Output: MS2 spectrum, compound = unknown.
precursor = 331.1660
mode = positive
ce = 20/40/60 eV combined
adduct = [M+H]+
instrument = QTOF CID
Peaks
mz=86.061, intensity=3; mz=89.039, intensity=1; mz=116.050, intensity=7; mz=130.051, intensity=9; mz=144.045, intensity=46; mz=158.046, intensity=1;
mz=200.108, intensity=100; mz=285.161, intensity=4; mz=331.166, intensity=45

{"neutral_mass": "330.1580", "precursor_ion": "C18H23N2O4+", "fragments": "285.161 C17H21N2O2+, 200.108 C13H14NO+, 144.045 C9H6NO+, 130.051 C5H8NO3+, 116.050 C8H6N+, 86.061 C4H8NO+", "neutral_losses": "CH2O2 (formic acid (or H2O + CO)) to 285.161", "formula": "C18H22N2O4", "rdbe": "9", "groups": "carboxylic acid; amide; benzene ring; indole; morpholine", "smiles": "CC(C)Cn1cc(C(=O)N2CCOC(C(=O)O)C2)c2ccccc21"}
